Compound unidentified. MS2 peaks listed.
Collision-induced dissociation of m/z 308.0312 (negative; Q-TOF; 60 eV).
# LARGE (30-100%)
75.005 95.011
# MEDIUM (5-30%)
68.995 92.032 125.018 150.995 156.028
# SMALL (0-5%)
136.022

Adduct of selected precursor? [M-H]-. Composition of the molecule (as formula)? C12H11ClF3NO3. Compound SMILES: O=C(O)CC(NC(=O)Cc1cccc(Cl)c1)C(F)(F)F.
